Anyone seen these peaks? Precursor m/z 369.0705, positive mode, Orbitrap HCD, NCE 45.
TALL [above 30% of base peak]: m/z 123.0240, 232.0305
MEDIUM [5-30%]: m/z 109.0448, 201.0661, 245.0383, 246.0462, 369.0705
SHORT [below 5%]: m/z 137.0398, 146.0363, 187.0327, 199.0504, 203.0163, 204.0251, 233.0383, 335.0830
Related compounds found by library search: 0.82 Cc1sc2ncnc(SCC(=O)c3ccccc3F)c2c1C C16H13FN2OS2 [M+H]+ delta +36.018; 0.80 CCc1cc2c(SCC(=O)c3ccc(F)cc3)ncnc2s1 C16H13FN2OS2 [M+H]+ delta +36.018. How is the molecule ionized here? [M+H]+. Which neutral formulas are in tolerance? C19H13FN2O3S (+0.4 ppm), C11H15ClF2N6O2S (-0.4 ppm), C27H9FO (-1.4 ppm), C10H13F5N2O7 (-2.9 ppm); 87 CHNOPSFCl formulas within 5 ppm. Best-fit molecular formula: C19H13FN2O3S. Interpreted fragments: 246.0462 C12H10N2O2S+; 245.0383 C12H9N2O2S+; 201.0661 C11H9N2O2+; 123.0240 C7H4FO+; 109.0448 C7H6F+. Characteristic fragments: 109.0448 = fluorobenzyl. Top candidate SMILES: c1cc2c(cc1-c1ccc(SCC(=O)c3ccc(F)cc3)nn1)OCO2.
